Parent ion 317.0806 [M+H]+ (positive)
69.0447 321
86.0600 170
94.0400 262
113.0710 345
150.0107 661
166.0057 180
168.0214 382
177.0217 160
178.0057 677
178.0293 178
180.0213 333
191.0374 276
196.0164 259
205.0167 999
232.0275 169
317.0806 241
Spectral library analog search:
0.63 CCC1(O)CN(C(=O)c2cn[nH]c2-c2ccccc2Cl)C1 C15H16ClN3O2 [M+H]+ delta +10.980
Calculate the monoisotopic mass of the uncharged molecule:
316.0727
Molecular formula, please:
C15H13ClN4O2
Equivalents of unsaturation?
11
Present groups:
benzene ring, morpholine, pyrimidine, aryl chloride
Which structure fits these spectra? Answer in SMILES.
Clc1ccc2c(c1)C=Nc1c(ncnc1N1CCOCC1)O2
Name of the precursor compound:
8-chloro-4-(4-morpholinyl)pyrimido[4,5-b][1,4]benzoxazepine
Instrument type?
Orbitrap ID-X
Energy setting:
60% (normalized)
